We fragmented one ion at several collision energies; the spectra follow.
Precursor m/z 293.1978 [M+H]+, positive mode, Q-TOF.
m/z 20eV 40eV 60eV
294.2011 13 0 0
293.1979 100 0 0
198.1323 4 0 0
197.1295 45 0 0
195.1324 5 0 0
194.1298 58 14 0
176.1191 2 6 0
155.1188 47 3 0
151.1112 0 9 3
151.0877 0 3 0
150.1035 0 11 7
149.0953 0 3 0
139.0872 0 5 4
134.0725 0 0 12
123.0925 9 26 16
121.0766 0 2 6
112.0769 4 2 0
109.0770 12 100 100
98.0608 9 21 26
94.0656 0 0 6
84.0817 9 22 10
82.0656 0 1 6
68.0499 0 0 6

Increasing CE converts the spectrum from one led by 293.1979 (C15H25N4O2+) to one led by 109.0770 (C6H9N2+).
FRAGMENTS: 197.1295 C10H17N2O2+; 194.1298 C10H16N3O+; 155.1188 C8H15N2O+; 150.1035 C8H12N3+; 134.0725 C7H8N3+; 123.0925 C7H11N2+; 109.0770 C6H9N2+; 98.0608 C5H8NO+
FORMULA: C15H24N4O2
SMILES: Cc1n[nH]c(C)c1C1COCCN1CC(=O)N(C)C1CC1
